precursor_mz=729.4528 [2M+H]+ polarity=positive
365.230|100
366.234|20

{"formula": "C17H28N6O3", "fragments": "365.230 C17H29N6O3+", "instrument": "Bruker timsTOF Pro 2", "collision_energy": "40 eV", "ccs": "279.9"}
